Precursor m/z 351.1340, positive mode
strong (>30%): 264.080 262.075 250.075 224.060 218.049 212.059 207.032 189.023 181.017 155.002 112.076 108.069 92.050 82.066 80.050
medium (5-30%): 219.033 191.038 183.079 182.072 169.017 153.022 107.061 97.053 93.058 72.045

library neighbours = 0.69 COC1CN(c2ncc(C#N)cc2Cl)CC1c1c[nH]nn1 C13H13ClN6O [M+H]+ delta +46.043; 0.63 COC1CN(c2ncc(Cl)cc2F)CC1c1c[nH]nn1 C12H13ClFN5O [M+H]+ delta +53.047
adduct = [M+H]+
formula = C15H19ClN6O2
fragments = 262.075 C13H13ClN3O+; 224.060 C10H11ClN3O+; 108.069 C6H8N2+; 82.066 C5H8N+; 80.050 C5H6N+
smiles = COC1CN(c2ncc(C(=O)N(C)C)cc2Cl)CC1c1c[nH]nn1
instrument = Bruker timsTOF Pro 2
collision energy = 40 eV
ccs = 183.3
